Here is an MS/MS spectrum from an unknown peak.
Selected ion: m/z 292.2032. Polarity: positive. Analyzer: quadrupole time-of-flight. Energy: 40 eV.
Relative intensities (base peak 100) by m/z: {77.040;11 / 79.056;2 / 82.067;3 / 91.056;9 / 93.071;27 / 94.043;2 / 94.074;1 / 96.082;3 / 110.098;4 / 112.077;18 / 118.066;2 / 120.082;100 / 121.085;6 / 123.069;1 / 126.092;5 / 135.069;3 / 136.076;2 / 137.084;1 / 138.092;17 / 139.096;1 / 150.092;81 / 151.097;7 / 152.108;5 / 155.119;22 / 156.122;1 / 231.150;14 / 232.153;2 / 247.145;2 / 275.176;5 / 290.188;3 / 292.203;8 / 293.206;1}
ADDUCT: [M+H]+
FORMULA: C16H25N3O2
SMILES: COc1c(C)cnc(CN2CCC(CC(N)=O)CC2)c1C
NAME: 2-{1-[(4-methoxy-3,5-dimethylpyridin-2-yl)methyl]piperidin-4-yl}acetamide
